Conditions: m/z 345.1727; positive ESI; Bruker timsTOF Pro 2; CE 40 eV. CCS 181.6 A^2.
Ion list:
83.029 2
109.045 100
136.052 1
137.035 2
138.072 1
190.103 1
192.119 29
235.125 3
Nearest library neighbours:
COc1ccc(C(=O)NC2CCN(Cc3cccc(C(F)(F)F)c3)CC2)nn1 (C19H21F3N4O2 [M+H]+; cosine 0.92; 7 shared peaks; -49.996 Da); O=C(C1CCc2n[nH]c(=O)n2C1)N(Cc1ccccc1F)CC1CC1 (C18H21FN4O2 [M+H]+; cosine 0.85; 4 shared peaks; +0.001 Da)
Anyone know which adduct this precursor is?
[M+H]+
Monoisotopic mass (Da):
344.1649
Which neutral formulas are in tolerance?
C11H21FN10S (-0.3 ppm), C12H27Cl2FN6 (-1.2 ppm), C18H21FN4O2 (+1.7 ppm), C19H30Cl2O (-5.7 ppm), C15H27F3O3S (+6.2 ppm); 54 CHNOPSFCl formulas within 10 ppm
Which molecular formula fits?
C18H21FN4O2
Precursor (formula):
C18H22FN4O2+
Can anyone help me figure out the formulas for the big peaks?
192.119 C12H15FN+, 109.045 C7H6F+
Double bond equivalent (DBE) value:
10
Molecular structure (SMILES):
COc1ccc(C(=O)NC2CCN(Cc3ccccc3F)CC2)nn1
What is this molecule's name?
N-{1-[(2-fluorophenyl)methyl]piperidin-4-yl}-6-methoxypyridazine-3-carboxamide
